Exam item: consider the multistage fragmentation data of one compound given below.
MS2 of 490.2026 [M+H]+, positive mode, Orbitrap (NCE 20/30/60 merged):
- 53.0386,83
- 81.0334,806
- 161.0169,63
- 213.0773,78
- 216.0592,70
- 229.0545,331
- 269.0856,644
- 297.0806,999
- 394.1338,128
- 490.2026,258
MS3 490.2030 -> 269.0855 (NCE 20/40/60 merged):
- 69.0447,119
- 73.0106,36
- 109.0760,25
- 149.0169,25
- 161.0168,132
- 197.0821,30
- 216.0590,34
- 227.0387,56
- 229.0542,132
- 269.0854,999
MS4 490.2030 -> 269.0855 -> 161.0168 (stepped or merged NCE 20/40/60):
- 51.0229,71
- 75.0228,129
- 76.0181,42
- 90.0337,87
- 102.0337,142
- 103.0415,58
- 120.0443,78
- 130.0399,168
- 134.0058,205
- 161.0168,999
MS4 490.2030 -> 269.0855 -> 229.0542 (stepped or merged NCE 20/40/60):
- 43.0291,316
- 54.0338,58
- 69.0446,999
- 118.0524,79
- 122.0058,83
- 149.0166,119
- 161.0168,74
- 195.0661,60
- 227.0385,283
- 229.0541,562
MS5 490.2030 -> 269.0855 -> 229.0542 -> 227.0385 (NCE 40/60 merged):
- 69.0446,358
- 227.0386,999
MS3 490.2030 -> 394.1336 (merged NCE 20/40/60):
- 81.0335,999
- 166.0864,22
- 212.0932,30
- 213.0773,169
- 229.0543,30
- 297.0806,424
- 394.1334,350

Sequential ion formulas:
C25H28N7O2S+ -(C11H15N3O2)-> C14H13N4S+ -(C3H4)-> C11H9N4S+ -(H2)-> C11H7N4S+
C25H28N7O2S+ -(C5H8N2)-> C20H20N5O2S+
Which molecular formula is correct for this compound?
C25H27N7O2S
Compound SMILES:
CCC(Sc1nc2ccccc2c2nc(CCn3nc(C)cc3C)nn12)C(=O)NCc1ccco1
